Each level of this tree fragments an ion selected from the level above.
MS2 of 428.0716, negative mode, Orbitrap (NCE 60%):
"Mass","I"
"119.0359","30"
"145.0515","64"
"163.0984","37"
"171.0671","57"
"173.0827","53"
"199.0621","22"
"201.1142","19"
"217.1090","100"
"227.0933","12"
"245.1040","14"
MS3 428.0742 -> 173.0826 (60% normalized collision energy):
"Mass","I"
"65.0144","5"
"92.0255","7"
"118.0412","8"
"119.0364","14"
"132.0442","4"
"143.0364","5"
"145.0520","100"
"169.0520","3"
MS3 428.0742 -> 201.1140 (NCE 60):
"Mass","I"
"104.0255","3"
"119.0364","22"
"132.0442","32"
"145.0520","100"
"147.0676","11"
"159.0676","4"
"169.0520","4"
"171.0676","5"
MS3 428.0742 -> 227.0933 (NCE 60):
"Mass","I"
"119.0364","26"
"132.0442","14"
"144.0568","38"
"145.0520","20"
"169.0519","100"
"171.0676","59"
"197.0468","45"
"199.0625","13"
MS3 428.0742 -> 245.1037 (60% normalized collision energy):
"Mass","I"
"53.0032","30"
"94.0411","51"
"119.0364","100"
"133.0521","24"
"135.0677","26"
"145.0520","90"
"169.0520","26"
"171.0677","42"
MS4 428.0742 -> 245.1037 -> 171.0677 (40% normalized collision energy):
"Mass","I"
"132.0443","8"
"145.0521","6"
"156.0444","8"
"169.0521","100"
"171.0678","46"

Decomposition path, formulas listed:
C19H19BrN5O2- -(C10H10BrNO2)-> C9H9N4-
C19H19BrN5O2- -(C8H6BrNO2)-> C11H13N4-
C19H19BrN5O2- -(C7H8BrNO)-> C12H11N4O-
C19H19BrN5O2- -(C7H6BrN)-> C12H13N4O2- -(C3H6O2)-> C9H7N4-
State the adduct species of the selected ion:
[M-H]-
Identify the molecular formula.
C19H20BrN5O2
Resolved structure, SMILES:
O=C(Nc1cncnc1N1CCCC1)C1CC(=O)N(c2cccc(Br)c2)C1
